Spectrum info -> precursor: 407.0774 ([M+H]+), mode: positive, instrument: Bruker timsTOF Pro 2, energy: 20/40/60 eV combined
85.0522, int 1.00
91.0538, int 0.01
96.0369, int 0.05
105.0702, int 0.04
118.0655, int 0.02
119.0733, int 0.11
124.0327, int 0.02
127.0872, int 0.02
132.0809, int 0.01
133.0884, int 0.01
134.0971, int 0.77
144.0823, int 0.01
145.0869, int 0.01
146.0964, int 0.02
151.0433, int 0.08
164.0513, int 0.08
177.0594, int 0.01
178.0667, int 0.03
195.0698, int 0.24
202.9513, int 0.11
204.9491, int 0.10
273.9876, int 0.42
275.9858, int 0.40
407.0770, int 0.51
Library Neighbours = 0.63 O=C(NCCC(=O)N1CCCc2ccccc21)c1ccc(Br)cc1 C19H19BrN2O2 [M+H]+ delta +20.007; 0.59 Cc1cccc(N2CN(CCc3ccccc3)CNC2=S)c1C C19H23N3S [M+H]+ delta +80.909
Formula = C19H20BrFN2O2
Smiles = CN1CCN(C(=O)COc2ccc(F)cc2Br)C(c2ccccc2)C1
Name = 2-(2-bromo-4-fluorophenoxy)-1-(4-methyl-2-phenylpiperazin-1-yl)ethan-1-one
